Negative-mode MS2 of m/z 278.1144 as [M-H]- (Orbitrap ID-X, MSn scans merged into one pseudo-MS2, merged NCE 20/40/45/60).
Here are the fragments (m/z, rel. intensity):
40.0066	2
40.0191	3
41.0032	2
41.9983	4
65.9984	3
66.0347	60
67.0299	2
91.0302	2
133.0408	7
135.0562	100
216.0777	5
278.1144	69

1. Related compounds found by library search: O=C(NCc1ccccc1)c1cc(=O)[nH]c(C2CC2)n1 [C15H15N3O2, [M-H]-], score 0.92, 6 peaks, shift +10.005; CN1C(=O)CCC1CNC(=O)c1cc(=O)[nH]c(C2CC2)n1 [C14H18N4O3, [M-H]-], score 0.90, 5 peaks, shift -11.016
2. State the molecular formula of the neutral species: C13H17N3O4
3. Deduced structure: O=C(NCC1COCCO1)c1cc(=O)[nH]c(C2CC2)n1
